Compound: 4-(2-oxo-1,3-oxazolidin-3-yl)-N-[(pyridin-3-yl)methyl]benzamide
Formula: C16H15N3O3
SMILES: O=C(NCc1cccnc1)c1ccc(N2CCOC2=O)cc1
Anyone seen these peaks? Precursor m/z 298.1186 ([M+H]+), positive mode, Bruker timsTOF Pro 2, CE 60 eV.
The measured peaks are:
> 30 %: 91.054 117.058
5–30 %: 77.039 92.050 116.050 146.060 190.050
CCS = 164.5
